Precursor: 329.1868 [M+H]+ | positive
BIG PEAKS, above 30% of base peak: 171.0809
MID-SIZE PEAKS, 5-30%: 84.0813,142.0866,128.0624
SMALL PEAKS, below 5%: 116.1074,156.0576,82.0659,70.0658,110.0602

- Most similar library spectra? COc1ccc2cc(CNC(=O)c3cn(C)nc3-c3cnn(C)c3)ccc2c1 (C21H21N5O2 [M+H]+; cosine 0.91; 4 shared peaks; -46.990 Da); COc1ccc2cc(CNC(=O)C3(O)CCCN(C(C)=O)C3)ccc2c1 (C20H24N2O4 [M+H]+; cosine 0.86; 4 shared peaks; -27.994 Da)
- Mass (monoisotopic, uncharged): 328.1787
- Candidate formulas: C19H24N2O3 (+2.5 ppm), C11H29ClN6OS (-5.1 ppm), C13H25N6O2P (+5.7 ppm), C12H29FN4OS2 (+8.7 ppm); 39 CHNOPSFCl formulas within 10 ppm
- What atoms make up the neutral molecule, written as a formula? C19H24N2O3
- Proposed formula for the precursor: C19H25N2O3+
- Any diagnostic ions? 84.0813 = tetrahydropyridinium (piperidine type)
- Annotation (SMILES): COc1ccc2cc(CNC(=O)N3CCCC(OC)C3)ccc2c1
- Which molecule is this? 3-methoxy-N-[(6-methoxynaphthalen-2-yl)methyl]piperidine-1-carboxamide
- Instrument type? Bruker timsTOF Pro 2
- Energy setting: 40 eV
- CCS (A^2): 262.6
